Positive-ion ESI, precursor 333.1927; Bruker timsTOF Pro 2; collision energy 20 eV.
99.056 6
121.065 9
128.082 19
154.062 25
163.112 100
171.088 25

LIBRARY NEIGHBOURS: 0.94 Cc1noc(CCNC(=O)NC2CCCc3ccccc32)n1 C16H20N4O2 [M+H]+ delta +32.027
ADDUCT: [M+H]+
FORMULA: C17H24N4O3
SMILES: CC(C)Oc1cccc(C(C)NC(=O)NCCc2nc(C)no2)c1
